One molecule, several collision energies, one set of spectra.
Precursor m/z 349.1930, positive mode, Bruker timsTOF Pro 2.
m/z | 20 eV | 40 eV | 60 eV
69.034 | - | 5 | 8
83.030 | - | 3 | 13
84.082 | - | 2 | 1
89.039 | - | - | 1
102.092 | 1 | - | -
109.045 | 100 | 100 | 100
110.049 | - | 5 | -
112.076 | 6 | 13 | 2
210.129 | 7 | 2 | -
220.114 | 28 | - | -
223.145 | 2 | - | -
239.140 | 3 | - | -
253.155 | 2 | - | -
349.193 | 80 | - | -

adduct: [M+H]+
formula: C19H25FN2O3
smiles: CC1CC(=O)NC(C(=O)N2CCC(OCc3ccc(F)cc3)CC2)C1
name: (4S,6S)-6-{4-[(4-fluorophenyl)methoxy]piperidine-1-carbonyl}-4-methylpiperidin-2-one
